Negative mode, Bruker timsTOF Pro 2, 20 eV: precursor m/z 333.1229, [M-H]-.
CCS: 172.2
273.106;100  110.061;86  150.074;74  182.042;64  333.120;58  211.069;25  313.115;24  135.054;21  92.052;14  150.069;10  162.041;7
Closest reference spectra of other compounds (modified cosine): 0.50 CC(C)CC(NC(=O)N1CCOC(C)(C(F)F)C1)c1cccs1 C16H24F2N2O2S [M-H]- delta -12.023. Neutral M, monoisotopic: 334.1304. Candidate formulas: C15H18F4N2O2 (-0.8 ppm), C18H17F3N2O (+2.6 ppm), C8H24ClN6O4P (+5.0 ppm), C14H24Cl2N4O (-7.6 ppm); 62 CHNOPSFCl formulas within 10 ppm. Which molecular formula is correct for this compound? C15H18F4N2O2. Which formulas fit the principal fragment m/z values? 313.115 C15H16F3N2O2-; 211.069 C10H9F2N2O-; 150.074 C6H10F2NO-; 110.061 C6H8NO-. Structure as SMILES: CC(NC(=O)N1CCC(O)(C(F)F)CC1)c1ccc(F)cc1F. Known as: 4-(difluoromethyl)-N-[(1S)-1-(2,4-difluorophenyl)ethyl]-4-hydroxypiperidine-1-carboxamide.
